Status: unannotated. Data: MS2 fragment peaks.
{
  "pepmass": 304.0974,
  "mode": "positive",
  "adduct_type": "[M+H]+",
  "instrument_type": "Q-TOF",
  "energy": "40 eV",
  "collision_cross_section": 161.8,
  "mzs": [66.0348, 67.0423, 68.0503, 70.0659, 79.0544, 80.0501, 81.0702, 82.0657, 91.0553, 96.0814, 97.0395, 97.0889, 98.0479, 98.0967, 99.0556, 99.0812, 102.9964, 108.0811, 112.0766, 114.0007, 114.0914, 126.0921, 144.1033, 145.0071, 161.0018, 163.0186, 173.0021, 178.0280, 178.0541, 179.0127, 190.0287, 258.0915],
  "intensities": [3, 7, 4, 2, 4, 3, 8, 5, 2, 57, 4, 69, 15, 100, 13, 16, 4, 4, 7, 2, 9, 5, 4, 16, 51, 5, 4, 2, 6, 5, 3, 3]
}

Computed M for [M+H]+: 304.0974 - 1.0073 = 303.0901
Even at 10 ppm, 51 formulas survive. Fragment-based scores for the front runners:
C11H17N3O5S +4.1 ppm, 100%
C9H14FN7O2S -4.1 ppm, 98%
C13H14N5O2P +5.3 ppm, 99%
Explained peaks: C11H17N3O5S ties C13H14N5O2P. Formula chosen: C11H17N3O5S (+4.1 ppm, RDBE 5).
Top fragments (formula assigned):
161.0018 C4H5N2O3S+, loss of C7H13NO2
145.0071 C4H5N2O2S+, loss of C7H13NO3
99.0812 C6H11O+, loss of C5H7N3O4S
98.0967 C6H12N+, loss of C5H6N2O5S
98.0479 C4H6N2O+, loss of C7H12NO4S
97.0889 C6H11N+, loss of C5H7N2O5S
96.0814 C6H10N+, loss of C5H8N2O5S
Substructure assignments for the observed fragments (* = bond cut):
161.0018 *S(=O)(=O)c1c(N)noc1C
98.0967 *N1CCCC1(*)CC
98.0479 *c1c(N)noc1C
97.0889 *N1CCCC1(*)CC
Spectrum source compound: CCC1(C(=O)O)CCCN1S(=O)(=O)c1c(N)noc1C, C11H17N3O5S.
